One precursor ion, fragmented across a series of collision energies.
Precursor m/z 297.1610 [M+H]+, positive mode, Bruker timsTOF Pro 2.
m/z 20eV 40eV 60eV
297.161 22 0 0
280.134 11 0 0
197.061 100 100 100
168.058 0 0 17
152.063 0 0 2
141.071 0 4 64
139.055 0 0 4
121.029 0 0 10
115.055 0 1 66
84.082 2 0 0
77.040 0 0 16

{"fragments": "280.134 C18H18NO2+, 197.061 C13H9O2+, 168.058 C12H8O+, 141.071 C11H9+, 77.040 C6H5+", "formula": "C18H20N2O2", "smiles": "NC1CCCN(C(=O)c2ccccc2Oc2ccccc2)C1", "name": "1-(2-phenoxybenzoyl)piperidin-3-amine"}
